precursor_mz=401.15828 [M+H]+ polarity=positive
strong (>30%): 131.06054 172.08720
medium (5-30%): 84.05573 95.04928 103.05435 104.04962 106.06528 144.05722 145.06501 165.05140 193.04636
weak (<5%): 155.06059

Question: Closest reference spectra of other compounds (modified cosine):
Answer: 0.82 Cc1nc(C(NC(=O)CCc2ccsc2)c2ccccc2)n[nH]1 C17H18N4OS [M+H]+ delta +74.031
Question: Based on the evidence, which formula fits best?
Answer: C21H19F3N4O
Question: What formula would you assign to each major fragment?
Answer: 193.04636 C11H7F2O+, 172.08720 C10H10N3+, 145.06501 C10H9O+, 106.06528 C7H8N+, 84.05573 C3H6N3+
Question: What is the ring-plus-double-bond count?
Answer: 13
Question: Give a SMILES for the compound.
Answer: Cc1nc(C(NC(=O)C2CC2c2ccc(C(F)(F)F)cc2)c2ccccc2)n[nH]1
Question: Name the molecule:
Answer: N-[(5-methyl-1H-1,2,4-triazol-3-yl)(phenyl)methyl]-2-[4-(trifluoromethyl)phenyl]cyclopropane-1-carboxamide
Question: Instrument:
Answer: Orbitrap ID-X
Question: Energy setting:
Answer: NCE 60
